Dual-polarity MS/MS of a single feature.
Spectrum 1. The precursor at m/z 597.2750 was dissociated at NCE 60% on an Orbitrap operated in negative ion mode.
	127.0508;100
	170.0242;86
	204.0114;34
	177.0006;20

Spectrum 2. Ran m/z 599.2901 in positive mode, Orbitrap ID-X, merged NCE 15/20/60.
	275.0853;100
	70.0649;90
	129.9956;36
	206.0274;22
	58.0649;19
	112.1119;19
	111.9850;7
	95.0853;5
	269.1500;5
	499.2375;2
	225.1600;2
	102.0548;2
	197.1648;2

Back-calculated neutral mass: 598.2823 from 597.2750 as [M-H]-; 598.2828 from 599.2901 as [M+H]+.
{"formula": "C31H42N4O6S", "fragments": "from the [M+H]+ precursor, 206.0274 C10H8NO2S+; 112.1119 C7H14N+; 111.9850 C4H2NOS+; 70.0649 C4H8N+; 58.0649 C3H8N+", "smiles": "s1cc(C(=O)c2cccc(O)c2)nc1C1CCCN1C(=O)C(NC(=O)C(C)N(C)C(=O)OC(C)(C)C)C1CCCCC1", "name": "cIAP1 ligand 1"}
